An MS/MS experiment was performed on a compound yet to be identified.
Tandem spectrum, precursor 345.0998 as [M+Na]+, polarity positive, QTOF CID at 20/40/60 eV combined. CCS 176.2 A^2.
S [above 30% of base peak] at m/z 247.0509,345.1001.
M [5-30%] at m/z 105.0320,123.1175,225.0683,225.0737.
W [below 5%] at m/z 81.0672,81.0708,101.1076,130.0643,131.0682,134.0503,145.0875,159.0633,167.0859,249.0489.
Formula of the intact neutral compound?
C14H18N4O3S
Identify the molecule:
1-[(3-ethyl-1,2,4-oxadiazol-5-yl)methyl]-1,2,3,4-tetrahydroquinoline-7-sulfonamide
Output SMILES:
CCc1noc(CN2CCCc3ccc(S(N)(=O)=O)cc32)n1
